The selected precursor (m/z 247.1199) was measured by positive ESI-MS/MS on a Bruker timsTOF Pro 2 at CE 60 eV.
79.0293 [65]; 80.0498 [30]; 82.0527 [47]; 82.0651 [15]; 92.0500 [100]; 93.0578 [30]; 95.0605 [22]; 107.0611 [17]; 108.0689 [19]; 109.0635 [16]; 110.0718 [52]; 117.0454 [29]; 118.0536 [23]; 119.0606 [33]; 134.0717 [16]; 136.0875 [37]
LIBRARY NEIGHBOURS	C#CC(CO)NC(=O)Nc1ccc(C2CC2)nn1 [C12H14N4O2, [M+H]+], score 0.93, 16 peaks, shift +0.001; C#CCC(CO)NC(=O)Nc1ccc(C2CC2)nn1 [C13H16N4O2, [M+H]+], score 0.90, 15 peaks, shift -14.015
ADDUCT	[M+H]+
FORMULA	C12H14N4O2
SMILES	O=C(NCC#CCO)Nc1ccc(C2CC2)nn1
